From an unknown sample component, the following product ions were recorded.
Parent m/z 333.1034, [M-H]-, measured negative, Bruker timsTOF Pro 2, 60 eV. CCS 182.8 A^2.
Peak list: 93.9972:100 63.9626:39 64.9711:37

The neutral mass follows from [M-H]- as 333.1034 + 1.0073 = 334.1107 Da.
With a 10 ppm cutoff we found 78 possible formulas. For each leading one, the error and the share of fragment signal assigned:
C12H19FN4O4S -1.3 ppm, 100%
C15H18N4O3S +2.1 ppm, 100%
C13H23N2O4PS -2.8 ppm, 100%
C14H23ClN2O3S -3.3 ppm, 100%
Result: C15H18N4O3S (+2.1 ppm, RDBE 9). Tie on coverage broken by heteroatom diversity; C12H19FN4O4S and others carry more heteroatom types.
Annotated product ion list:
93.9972 CH4NO2S-, loss of C14H13N3O
64.9711 HO2S-, loss of C15H16N4O
63.9626 O2S-, loss of C15H17N4O
Bond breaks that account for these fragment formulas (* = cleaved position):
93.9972 *S(=O)(=O)NC
Pretty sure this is CCC(NC(=O)c1ccc(S(=O)(=O)NC)nc1)c1ccccn1 - formula checks out as C15H18N4O3S.
